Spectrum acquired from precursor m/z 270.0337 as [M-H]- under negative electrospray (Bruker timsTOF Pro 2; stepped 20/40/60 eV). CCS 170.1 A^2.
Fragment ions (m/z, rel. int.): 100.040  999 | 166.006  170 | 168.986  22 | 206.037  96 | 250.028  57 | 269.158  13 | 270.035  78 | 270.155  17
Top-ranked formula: C12H11ClFNO3
Give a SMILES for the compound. O=C(Cc1c(F)cccc1Cl)NC1(C(=O)O)CC1
